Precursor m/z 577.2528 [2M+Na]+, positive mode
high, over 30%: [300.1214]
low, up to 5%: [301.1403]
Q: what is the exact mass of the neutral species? 277.1314. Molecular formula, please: C15H19NO4. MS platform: Bruker timsTOF Pro 2. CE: 40 eV. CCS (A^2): 250.1.
